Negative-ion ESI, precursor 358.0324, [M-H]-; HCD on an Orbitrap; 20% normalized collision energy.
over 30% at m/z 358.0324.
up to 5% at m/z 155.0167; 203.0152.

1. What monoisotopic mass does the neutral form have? 359.0398
2. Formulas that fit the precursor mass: C16H13N3O3S2 (-0.4 ppm), C16H10F5NOS (-1.8 ppm), C10H14N7O2PS2 (+2.4 ppm); 68 CHNOPSFCl formulas within 5 ppm
3. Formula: C16H13N3O3S2
4. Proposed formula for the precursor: C16H12N3O3S2-
5. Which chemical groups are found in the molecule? amide, sulfonamide, benzene ring, pyridine, thiazole
6. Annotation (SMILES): Cc1ccc(S(=O)(=O)NC(=O)c2csc(-c3ccccn3)n2)cc1
